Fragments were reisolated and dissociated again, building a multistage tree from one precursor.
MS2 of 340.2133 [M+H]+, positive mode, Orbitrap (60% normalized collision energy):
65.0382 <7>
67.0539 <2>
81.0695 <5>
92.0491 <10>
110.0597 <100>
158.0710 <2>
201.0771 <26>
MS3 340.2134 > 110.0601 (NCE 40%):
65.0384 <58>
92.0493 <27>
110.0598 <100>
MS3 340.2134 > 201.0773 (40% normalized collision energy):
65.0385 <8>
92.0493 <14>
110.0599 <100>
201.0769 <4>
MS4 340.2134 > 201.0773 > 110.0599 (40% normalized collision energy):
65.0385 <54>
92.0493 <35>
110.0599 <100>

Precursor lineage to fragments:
C19H26N5O+ -(C13H18N4)-> C6H8NO+
C19H26N5O+ -(C9H17N)-> C10H9N4O+ -(C4HN3)-> C6H8NO+
formula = C19H25N5O
smiles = C1CCC12CN(C(=O)Nc1cnn(Cc3ccccn3)c1)CCC2C
